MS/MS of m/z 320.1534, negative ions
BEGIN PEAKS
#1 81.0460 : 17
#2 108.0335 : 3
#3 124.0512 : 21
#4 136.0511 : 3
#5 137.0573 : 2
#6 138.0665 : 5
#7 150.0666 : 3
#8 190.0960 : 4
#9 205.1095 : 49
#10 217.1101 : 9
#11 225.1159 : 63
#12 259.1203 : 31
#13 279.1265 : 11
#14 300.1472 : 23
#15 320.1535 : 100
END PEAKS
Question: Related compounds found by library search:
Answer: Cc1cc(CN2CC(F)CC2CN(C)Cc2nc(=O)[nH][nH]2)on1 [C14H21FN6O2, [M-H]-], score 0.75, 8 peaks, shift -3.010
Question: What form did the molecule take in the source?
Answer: [M-H]-
Question: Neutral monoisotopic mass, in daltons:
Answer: 321.1601
Question: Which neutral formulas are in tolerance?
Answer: C15H20FN5O2 (+1.8 ppm), C15H23N5OS (-5.2 ppm), C10H18F3N9 (-9.5 ppm); 25 CHNOPSFCl formulas within 10 ppm
Question: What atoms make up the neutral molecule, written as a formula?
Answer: C15H20FN5O2
Question: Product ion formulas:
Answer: 300.1472 C15H18N5O2-, 259.1203 C13H15N4O2-, 225.1159 C10H14FN4O-, 205.1095 C10H13N4O-, 124.0512 C5H6N3O-
Question: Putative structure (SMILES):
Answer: Cc1cc(CN2CC(F)CC2CNC(=O)c2c[nH]c(C)n2)on1
Question: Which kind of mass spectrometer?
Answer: Bruker timsTOF Pro 2
Question: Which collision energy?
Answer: 20/40/60 eV combined
Question: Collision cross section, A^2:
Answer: 174.5
